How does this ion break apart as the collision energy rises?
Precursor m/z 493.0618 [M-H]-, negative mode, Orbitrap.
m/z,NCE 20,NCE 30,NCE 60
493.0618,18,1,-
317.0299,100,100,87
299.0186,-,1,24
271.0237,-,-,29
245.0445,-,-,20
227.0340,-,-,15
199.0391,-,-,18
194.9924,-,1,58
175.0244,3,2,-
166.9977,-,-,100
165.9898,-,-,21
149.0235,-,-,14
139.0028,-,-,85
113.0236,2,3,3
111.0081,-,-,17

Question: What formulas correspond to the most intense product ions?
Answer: 317.0299 C15H9O8-, 299.0186 C15H7O7-, 271.0237 C14H7O6-, 149.0235 C8H5O3-, 139.0028 C6H3O4-, 111.0081 C5H3O3-
Question: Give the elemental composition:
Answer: C21H18O14
Question: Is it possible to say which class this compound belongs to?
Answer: Phenylpropanoids and polyketides > Flavonoids
Question: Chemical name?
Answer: Hibifolin
Question: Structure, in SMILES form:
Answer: O=C(O)C1OC(Oc2c(O)cc(O)c3c(=O)c(O)c(-c4ccc(O)c(O)c4)oc23)C(O)C(O)C1O
